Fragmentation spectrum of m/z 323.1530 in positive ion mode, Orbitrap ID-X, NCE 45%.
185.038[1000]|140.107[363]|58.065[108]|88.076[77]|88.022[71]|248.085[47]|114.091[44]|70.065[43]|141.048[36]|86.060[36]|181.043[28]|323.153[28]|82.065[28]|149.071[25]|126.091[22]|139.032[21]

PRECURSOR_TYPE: [M+H]+. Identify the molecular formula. C15H22N4O2S. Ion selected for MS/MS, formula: C15H23N4O2S+. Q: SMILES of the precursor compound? CN1CCOC2CCN(C(=O)c3csc(NC4CC4)n3)CC21.
